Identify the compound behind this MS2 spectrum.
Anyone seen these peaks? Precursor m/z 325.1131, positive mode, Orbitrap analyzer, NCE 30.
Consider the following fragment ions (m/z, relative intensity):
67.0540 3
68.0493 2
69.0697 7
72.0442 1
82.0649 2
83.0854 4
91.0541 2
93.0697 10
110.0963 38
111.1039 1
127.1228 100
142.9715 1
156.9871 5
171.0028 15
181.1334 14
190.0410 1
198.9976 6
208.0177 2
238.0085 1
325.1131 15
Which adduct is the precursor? [M+H]+
Provide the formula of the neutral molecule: C16H21ClN2OS
Please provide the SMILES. O=C(CCSc1ccc(Cl)cc1)NN=C1CCCCCC1
